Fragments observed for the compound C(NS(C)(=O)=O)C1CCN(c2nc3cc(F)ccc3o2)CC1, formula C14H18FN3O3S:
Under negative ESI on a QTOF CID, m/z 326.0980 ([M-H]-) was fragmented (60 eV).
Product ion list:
+++ (> 30 %): 78.9741 [HNO2S-],93.9973 [CH4NO2S-],150.0241,151.0316 [C7H4FN2O-] | + (≤ 5 %): 122.0292 [C3H8NO2S-],130.0172 [C7H2N2O-],136.0193
Collision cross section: 181.5
